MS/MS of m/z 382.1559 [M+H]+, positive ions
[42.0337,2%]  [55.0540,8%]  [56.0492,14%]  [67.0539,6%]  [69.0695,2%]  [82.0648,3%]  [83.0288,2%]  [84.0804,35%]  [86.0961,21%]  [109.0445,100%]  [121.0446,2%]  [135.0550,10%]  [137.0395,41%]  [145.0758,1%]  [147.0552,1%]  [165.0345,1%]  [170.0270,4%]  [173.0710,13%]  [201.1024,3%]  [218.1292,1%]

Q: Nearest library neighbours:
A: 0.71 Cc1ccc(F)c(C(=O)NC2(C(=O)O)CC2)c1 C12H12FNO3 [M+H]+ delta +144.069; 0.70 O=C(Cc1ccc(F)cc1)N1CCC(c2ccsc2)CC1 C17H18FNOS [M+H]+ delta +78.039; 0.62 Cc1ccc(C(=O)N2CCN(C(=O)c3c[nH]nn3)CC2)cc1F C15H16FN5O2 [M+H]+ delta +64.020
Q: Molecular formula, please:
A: C21H20FN3O3
Q: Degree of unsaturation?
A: 13
Q: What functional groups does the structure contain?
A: amide, benzene ring, piperidine, imidazole, aryl fluoride
Q: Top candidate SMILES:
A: O=C(C1Cc2cc(F)ccc2O1)N1CCC(n2c(=O)[nH]c3ccccc32)CC1
Q: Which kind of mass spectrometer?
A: Orbitrap ID-X
Q: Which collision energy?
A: NCE 60%
